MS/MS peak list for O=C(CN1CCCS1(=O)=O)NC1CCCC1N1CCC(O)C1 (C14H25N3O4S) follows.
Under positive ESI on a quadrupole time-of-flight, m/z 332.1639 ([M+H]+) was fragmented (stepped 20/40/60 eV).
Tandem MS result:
- pic 134.028 / 1.00
- pic 332.165 / 0.99
- pic 245.096 / 0.38
- pic 179.049 / 0.10
- pic 154.123 / 0.02
